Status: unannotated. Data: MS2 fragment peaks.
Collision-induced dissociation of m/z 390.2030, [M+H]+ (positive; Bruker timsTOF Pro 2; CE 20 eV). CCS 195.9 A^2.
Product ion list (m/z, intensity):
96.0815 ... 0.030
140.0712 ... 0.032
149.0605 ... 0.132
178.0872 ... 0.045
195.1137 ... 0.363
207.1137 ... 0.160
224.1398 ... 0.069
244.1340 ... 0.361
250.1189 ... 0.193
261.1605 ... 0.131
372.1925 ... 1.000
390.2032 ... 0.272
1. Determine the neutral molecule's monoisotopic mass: 389.1951
2. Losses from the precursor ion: H2O (water) to 372.1925
3. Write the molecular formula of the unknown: C20H27N3O5
4. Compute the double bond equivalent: 9
5. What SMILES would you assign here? O=C1NCCC1C(=O)NCC1(O)CCN(C(=O)c2occ3c2CCCC3)CC1
